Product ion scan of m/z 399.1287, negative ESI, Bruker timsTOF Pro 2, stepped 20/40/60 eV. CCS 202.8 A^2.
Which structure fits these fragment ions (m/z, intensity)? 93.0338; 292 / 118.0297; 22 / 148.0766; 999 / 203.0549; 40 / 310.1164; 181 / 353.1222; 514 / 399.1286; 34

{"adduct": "[M+HCOO]-", "formula": "C16H17F3N4O2", "smiles": "CC1Oc2ccccc2C1NC(=O)NCc1cn(C)nc1C(F)(F)F"}
